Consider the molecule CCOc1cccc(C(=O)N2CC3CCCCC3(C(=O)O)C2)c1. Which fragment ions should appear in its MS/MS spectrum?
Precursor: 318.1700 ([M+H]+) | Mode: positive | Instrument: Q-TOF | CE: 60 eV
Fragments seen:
#mass,Rel. Int.,Ion
77.0390,0.73,C6H5+
91.0547,0.57,C7H7+
92.0259,0.14,C6H4O+
93.0338,0.54,C6H5O+
93.0705,0.07,C7H9+
95.0859,0.02,C7H11+
103.0549,0.11,C8H7+
121.0296,0.36,C7H5O2+
121.0653,1.00,C8H9O+
139.0763,0.06,C8H11O2+
149.0610,0.59,C9H9O2+
